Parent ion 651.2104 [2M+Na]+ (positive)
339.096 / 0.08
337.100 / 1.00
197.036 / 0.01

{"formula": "C14H19FN2O3S", "groups": "amide; sulfonamide; benzene ring; aryl fluoride", "smiles": "CC(=O)N1CCCN(S(=O)(=O)c2cc(F)ccc2C)CC1", "instrument": "Bruker timsTOF Pro 2", "collision_energy": "60 eV", "ccs": "235.4"}
